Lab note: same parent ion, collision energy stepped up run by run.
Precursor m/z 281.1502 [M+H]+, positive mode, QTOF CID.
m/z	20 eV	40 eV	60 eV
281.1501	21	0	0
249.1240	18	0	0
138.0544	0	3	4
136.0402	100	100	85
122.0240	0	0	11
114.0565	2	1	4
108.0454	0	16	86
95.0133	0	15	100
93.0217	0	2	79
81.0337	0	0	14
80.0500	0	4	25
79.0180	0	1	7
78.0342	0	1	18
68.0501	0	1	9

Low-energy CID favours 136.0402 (C7H6NO2+), whereas high-energy CID favours 95.0133 (C5H3O2+).
{"formula": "C14H20N2O4", "smiles": "COCCC1COCCN1C(=O)c1ccc(OC)nc1", "name": "3-(2-methoxyethyl)-4-(6-methoxypyridine-3-carbonyl)morpholine"}
